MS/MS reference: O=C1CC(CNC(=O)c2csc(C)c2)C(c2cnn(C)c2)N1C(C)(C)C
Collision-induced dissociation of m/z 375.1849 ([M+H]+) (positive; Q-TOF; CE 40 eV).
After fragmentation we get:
abundant, 30-100%: 178.0984, 166.0986, 161.0719, 121.0771
less abundant, 5-30%: 149.0718, 135.0927, 133.0770, 125.0064
Collision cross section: 191.9
